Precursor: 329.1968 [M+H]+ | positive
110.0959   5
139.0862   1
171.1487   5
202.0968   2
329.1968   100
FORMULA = C18H24N4O2
FRAGMENTS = 171.1487 C9H19N2O+, 110.0959 C7H12N+
GROUPS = amide, tertiary amine, benzene ring, piperidine, morpholine, pyrazole
SMILES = CCN1CCC2OCCN(C(=O)Cc3ccc4cn[nH]c4c3)C2C1
INSTRUMENT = Orbitrap ID-X
COLLISION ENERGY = NCE 20
